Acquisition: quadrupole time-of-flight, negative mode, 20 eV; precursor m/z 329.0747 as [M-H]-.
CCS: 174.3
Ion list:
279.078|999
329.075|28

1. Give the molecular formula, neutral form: C17H12F2N2O3
2. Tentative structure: O=C(Nc1ccc(-c2cnco2)cc1)c1ccccc1OC(F)F
3. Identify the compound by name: 2-(difluoromethoxy)-N-[4-(1,3-oxazol-5-yl)phenyl]benzamide
